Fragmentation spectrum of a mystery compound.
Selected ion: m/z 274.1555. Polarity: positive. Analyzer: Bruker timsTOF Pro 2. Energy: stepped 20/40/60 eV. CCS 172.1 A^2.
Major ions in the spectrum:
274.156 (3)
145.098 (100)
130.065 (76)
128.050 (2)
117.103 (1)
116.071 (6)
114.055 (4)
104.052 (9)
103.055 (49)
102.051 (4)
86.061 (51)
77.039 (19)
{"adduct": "[M+H]+", "neutral_mass": "273.1477", "precursor_ion": "C15H20N3O2+", "fragments": "145.098 C6H13N2O2+; 130.065 C9H8N+; 103.055 C8H7+; 86.061 C4H8NO+; 77.039 C6H5+", "diagnostic_ions": "77.039 = phenyl", "formula": "C15H19N3O2", "rdbe": "8", "groups": "amide, tertiary amine, nitrile, benzene ring, morpholine", "smiles": "CNC(=O)C1CN(C(C)c2cccc(C#N)c2)CCO1", "name": "4-[1-(3-cyanophenyl)ethyl]-N-methylmorpholine-2-carboxamide"}
